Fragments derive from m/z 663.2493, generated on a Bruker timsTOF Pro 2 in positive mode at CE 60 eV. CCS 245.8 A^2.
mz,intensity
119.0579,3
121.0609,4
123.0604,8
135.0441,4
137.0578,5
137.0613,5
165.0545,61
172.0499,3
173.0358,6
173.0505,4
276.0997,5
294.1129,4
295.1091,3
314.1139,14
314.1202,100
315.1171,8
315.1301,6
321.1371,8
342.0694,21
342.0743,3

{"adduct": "[2M+H]+", "formula": "C18H18FNO4", "fragments": "276.0997 C18H14NO2+, 165.0545 C9H9O3+, 137.0578 C8H9O2+, 135.0441 C8H7O2+, 123.0604 C8H8F+", "smiles": "COc1cc(CNC(=O)C(C)c2ccccc2F)ccc1C(=O)O", "name": "4-{[2-(2-fluorophenyl)propanamido]methyl}-2-methoxybenzoic acid"}
